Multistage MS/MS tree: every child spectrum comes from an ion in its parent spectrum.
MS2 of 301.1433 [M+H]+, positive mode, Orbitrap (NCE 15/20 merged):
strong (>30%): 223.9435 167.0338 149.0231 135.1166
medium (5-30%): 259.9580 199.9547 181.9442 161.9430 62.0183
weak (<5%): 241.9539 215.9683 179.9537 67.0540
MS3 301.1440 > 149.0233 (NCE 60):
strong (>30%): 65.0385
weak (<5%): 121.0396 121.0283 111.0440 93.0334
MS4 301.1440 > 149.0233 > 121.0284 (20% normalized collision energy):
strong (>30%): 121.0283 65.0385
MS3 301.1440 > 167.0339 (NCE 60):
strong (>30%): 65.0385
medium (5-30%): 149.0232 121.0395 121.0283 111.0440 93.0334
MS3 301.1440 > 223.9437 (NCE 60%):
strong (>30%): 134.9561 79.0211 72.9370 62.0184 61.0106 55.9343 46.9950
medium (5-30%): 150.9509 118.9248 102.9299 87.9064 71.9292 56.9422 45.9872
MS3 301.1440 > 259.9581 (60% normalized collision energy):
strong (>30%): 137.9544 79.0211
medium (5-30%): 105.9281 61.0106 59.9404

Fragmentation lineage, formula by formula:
C18H21O4+ -(C10H16O)-> C8H5O3+ -(CO)-> C7H5O2+
C18H21O4+ -(C10H14)-> C8H7O4+
What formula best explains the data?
C18H20O4
Annotated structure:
O=C(O)c1ccccc1C(=O)OC1CC2CC1C1CCCC21
